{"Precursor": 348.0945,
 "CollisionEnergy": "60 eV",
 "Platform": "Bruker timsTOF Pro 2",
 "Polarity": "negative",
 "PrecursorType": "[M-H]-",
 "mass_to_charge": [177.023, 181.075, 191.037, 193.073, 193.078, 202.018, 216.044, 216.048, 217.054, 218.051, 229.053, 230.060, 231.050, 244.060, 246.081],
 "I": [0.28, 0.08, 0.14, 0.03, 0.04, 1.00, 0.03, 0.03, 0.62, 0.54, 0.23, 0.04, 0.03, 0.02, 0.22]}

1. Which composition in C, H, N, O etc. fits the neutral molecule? C17H20ClN3OS
2. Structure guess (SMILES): [nH]1cc(-c2ccc(Cl)cc2)nc1C1CCCN1C(=O)C(C)SC
